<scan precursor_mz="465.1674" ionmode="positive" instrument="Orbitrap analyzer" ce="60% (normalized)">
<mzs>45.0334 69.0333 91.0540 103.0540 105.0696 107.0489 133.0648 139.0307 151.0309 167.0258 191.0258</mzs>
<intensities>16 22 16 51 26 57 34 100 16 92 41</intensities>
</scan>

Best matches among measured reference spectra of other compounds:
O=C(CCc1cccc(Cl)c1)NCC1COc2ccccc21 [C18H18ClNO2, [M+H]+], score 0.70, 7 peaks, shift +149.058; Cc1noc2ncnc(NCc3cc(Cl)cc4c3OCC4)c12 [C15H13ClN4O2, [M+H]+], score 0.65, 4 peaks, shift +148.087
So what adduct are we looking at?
[M+H]+
Determine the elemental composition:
C24H29ClO7
Which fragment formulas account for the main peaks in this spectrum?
167.0258 C9H8ClO+; 139.0307 C8H8Cl+; 107.0489 C7H7O+
Peaks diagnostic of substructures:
107.0489 = hydroxybenzyl; 91.0540 = benzyl/tropylium
Predicted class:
Benzenoids > Benzene and substituted derivatives
Which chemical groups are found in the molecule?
alcohol; benzene ring; aryl chloride
Translate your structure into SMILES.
c1cc(Cc2cc(C3OC(CO)C(O)C(O)C3O)ccc2Cl)ccc1OCCOC1CC1
Common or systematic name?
Bexagliflozin
